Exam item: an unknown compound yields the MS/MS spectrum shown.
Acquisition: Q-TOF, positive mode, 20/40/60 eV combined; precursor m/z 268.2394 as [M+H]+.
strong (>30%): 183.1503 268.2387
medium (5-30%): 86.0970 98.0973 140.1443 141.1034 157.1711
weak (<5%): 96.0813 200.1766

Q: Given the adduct [M+H]+, what is the neutral mass? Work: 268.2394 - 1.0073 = 267.2321 Da.
10 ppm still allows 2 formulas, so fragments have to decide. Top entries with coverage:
C15H29N3O +4.0 ppm, 100%
C8H26FN9 +9.7 ppm, 4%
The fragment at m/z 183.1503 argues against C8H26FN9, since only C15H29N3O gives a fit, namely C10H19N2O+.
The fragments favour C15H29N3O (+4.0 ppm; RDBE 3).
Explained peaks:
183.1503 C10H19N2O+, loss of C5H11N
157.1711 C9H21N2+, loss of C6H9NO
141.1034 C7H13N2O+, loss of C8H17N
140.1443 C9H18N+, loss of C6H12N2O
98.0973 C6H12N+, loss of C9H18N2O
Proposed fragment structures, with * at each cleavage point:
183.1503 *C(=O)NCC1CCCN(C(C)C)C1
157.1711 *NCC1CCCN(C(C)C)C1
141.1034 *CNC(=O)NC(C)C1CC1
140.1443 *CC1CCCN(C(C)C)C1
Conclusion: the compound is C(C)(NC(=O)NCC1CCCN(C(C)C)C1)C1CC1, formula C15H29N3O.
